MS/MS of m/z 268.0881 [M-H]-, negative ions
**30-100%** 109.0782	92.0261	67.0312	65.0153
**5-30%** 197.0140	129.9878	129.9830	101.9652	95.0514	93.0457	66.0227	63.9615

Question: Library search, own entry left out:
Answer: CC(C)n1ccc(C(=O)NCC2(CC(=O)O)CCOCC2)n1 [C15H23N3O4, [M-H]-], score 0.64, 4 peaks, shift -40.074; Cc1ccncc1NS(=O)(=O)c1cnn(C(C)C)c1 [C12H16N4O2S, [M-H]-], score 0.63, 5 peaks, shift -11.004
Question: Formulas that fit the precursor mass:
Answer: C8H9F2N9 (+1.8 ppm), C10H15N5O2S (+2.7 ppm), C8H20N3O3PS (-3.4 ppm), C9H17ClFN3O3 (+4.2 ppm), C9H19NO6S (+7.7 ppm); 20 CHNOPSFCl formulas within 10 ppm
Question: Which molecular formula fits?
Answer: C10H15N5O2S
Question: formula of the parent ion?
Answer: C10H14N5O2S-
Question: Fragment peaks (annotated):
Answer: 197.0140 C6H5N4O2S-, 109.0782 C6H9N2-, 93.0457 C5H5N2-, 67.0312 C3H3N2-, 66.0227 C3H2N2-, 65.0153 C3HN2-, 63.9615 O2S-
Question: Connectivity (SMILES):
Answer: CC(C)n1cc(S(=O)(=O)Nc2ccnn2C)cn1
Question: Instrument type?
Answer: Bruker timsTOF Pro 2
Question: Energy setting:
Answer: 60 eV
Question: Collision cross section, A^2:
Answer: 161.2
